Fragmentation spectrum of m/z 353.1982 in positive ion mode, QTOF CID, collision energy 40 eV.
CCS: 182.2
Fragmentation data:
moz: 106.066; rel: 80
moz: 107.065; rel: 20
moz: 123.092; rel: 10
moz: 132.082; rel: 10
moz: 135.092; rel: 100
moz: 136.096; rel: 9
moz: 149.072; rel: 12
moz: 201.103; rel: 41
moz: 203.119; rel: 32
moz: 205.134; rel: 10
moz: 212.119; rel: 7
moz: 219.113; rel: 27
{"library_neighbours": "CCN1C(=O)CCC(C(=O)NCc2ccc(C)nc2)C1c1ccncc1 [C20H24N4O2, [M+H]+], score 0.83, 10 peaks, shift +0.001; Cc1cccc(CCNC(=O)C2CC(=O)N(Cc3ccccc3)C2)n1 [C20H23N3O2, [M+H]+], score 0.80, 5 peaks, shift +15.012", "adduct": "[M+H]+", "candidate_formulas": "C13H24N10S (+0.9 ppm), C18H29N2O3P (-1.9 ppm), C20H24N4O2 (+2.8 ppm), C16H30ClFN2O3 (-5.6 ppm), C15H22F2N8 (-7.5 ppm); 39 CHNOPSFCl formulas within 10 ppm", "formula": "C20H24N4O2", "fragments": "219.113 C12H15N2O2+, 203.119 C12H15N2O+, 201.103 C12H13N2O+, 135.092 C8H11N2+, 106.066 C7H8N+", "smiles": "Cc1cccnc1CNC(=O)C1CCC(=O)N(CC)C1c1ccncc1", "name": "(2S,3S)-1-ethyl-N-[(3-methylpyridin-2-yl)methyl]-6-oxo-2-(pyridin-4-yl)piperidine-3-carboxamide"}
